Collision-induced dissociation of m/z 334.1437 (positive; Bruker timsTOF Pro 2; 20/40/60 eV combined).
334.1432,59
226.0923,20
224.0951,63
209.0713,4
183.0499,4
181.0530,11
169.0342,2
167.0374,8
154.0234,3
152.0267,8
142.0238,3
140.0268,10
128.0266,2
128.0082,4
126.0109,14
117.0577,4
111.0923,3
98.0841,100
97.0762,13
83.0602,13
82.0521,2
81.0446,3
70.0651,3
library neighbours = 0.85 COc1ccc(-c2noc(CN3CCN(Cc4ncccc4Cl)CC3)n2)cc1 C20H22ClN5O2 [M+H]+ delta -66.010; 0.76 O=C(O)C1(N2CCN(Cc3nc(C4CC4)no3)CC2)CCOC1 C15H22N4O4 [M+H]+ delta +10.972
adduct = [M+H]+
formula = C16H20ClN5O
precursor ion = C16H21ClN5O+
fragments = 224.0951 C11H15ClN3+, 181.0530 C9H10ClN2+, 167.0374 C8H8ClN2+, 140.0268 C7H7ClN+, 126.0109 C6H5ClN+, 98.0841 C5H10N2+, 97.0762 C5H9N2+, 83.0602 C4H7N2+
smiles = Clc1ccc(CN2CCN(Cc3noc(C4CC4)n3)CC2)nc1
